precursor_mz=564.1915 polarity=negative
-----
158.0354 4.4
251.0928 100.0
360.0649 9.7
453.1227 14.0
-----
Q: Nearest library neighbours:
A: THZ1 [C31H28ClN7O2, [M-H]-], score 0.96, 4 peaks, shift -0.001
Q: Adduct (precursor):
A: [M-H]-
Q: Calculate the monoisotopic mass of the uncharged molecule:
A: 565.1993
Q: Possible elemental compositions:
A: C31H28ClN7O2 (-0.9 ppm), C21H38Cl2F5NO6 (-1.5 ppm), C24H33F2NO12 (+3.0 ppm); 260 CHNOPSFCl formulas within 5 ppm
Q: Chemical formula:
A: C31H28ClN7O2
Q: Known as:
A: THZ2
Q: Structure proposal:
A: CN(C)CC=CC(=O)Nc1cccc(C(=O)Nc2cccc(Nc3ncc(Cl)c(-c4c[nH]c5ccccc45)n3)c2)c1
Q: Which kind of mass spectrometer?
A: Orbitrap ID-X
Q: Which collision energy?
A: NCE 60%
